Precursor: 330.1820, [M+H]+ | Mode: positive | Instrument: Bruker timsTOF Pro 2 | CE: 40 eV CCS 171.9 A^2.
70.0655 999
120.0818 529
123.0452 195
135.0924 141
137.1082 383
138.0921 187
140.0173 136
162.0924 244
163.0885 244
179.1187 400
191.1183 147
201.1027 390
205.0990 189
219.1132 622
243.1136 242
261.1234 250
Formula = C18H23N3O3
Fragments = 219.1132 C12H15N2O2+, 201.1027 C12H13N2O+, 179.1187 C10H15N2O+, 120.0818 C8H10N+, 70.0655 C4H8N+
Diagnostic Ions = 70.0655 = pyrrolinium (proline/pyrrolidine immonium)
Smiles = CC(=O)Nc1c(C)ccc(NC(=O)C2CC(=O)N(C3CC3)C2)c1C
